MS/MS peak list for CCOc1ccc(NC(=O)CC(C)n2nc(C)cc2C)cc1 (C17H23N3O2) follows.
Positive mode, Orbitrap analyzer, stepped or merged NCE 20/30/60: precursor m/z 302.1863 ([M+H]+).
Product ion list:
big peaks [over 30%]: 69.033, 97.076, 165.102, 206.117 | mid-size peaks [5 to 30%]: 284.176, 302.185
